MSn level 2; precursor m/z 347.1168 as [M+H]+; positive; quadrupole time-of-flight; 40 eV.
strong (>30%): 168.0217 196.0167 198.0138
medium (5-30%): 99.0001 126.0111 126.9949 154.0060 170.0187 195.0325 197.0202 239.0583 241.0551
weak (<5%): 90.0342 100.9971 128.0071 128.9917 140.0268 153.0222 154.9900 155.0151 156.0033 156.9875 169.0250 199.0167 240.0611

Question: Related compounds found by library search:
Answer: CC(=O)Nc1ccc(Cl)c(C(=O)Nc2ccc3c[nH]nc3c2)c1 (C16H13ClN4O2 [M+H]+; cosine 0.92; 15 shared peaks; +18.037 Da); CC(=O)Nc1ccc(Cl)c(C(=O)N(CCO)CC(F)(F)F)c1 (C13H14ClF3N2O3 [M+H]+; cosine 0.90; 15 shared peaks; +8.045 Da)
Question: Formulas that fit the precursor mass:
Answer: C9H21ClFN6O3P (+2.9 ppm), C18H19ClN2O3 (+3.2 ppm), C14H20F5O2P (-7.5 ppm), C15H20ClF5O (-8.0 ppm); 91 CHNOPSFCl formulas within 10 ppm
Question: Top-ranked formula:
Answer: C18H19ClN2O3
Question: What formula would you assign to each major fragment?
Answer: 239.0583 C11H12ClN2O2+, 196.0167 C9H7ClNO2+, 168.0217 C8H7ClNO+
Question: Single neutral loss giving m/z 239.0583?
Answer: C7H8O
Question: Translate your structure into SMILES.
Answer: CC(=O)Nc1ccc(Cl)c(C(=O)NCCOc2ccc(C)cc2)c1
Question: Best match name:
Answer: 2-chloro-5-acetamido-N-[2-(4-methylphenoxy)ethyl]benzamide
